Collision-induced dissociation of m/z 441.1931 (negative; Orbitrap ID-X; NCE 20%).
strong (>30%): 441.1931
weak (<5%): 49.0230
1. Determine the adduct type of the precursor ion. [M-H]-
2. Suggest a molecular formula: C26H26N4O3
3. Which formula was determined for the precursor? C26H25N4O3-
